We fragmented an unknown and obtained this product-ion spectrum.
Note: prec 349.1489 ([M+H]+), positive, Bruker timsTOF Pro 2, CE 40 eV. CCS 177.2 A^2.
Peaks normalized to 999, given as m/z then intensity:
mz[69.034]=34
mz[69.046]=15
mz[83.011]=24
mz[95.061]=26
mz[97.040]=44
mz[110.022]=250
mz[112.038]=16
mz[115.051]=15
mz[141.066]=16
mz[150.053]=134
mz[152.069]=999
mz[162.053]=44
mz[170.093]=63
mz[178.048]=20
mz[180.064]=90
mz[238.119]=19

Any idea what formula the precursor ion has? C14H20F3N4O3+. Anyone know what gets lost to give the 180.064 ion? C7H11N3O2. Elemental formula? C14H19F3N4O3. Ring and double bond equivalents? 6. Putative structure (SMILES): O=C(C1CCN(CC(F)(F)F)C1)N1CC(OCc2nc(C)no2)C1. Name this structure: 3-methyl-5-[({1-[1-(2,2,2-trifluoroethyl)pyrrolidine-3-carbonyl]azetidin-3-yl}oxy)methyl]-1,2,4-oxadiazole.
